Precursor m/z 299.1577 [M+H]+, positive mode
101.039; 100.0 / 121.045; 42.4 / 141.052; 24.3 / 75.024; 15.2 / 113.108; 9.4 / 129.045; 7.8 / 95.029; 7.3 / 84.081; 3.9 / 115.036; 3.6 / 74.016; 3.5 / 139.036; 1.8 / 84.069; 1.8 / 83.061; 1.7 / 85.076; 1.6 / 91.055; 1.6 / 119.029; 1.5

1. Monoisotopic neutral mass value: 298.1493
2. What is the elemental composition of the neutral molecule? C15H20F2N2O2
3. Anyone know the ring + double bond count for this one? 6
4. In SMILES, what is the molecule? CC(C(=O)O)N1CCN(C(C)c2ccc(F)cc2F)CC1
5. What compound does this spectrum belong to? 2-{4-[1-(2,4-difluorophenyl)ethyl]piperazin-1-yl}propanoic acid
6. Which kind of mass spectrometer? Bruker timsTOF Pro 2
7. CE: 60 eV
